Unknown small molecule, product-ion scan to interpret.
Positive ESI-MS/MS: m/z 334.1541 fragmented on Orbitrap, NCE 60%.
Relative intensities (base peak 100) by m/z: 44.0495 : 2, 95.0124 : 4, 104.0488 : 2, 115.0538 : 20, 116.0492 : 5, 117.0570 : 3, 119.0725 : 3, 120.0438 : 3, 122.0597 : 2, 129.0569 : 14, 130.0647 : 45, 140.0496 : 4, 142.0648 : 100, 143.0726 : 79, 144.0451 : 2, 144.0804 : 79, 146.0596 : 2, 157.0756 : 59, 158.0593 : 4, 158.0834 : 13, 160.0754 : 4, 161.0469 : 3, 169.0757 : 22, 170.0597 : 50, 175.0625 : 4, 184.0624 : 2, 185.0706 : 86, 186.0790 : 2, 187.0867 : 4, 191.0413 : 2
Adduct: [M+H]+
Neutral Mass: 333.1477
Fragments: 185.0706 C11H9N2O+; 170.0597 C11H8NO+; 169.0757 C11H9N2+; 157.0756 C10H9N2+; 144.0804 C10H10N+; 143.0726 C10H9N+; 142.0648 C10H8N+; 130.0647 C9H8N+
Formula: C20H19N3O2
Smiles: CCOc1ccccc1C=NNC(=O)c1cc2ccccc2nc1C
